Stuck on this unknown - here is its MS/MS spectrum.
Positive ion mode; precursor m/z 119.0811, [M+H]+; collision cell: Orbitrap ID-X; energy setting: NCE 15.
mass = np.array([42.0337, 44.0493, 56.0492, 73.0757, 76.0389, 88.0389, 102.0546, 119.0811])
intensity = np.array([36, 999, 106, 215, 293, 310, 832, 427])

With [M+H]+ as the ion type, we get M = 119.0811 - 1.0073 = 118.0738.
Only C4H10N2O2 is consistent with the accurate mass at 5 ppm (-3.4 ppm, RDBE 1).
Can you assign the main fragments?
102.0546 C4H8NO2+, loss of ammonia (H3N)
88.0389 C3H6NO2+, loss of methylamine (CH5N)
76.0389 C2H6NO2+, loss of C2H5N
73.0757 C3H9N2+, loss of formic acid (or H2O + CO) (CH2O2)
56.0492 C3H6N+, loss of CH5NO2
44.0493 C2H6N+, loss of glycine (C2H5NO2)
42.0337 C2H4N+, loss of C2H7NO2
Interpreted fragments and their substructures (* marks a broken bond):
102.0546 *C(CNC)C(=O)O
88.0389 *CC(N)C(=O)O
76.0389 *C(N)C(=O)O
73.0757 *C(N)CNC
Natural-product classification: Amino acids and Peptides; Small peptides; Aminoacids
So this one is alpha-Amino-beta-methylaminopropionic acid, C4H10N2O2, with SMILES CNCC(N)C(=O)O.
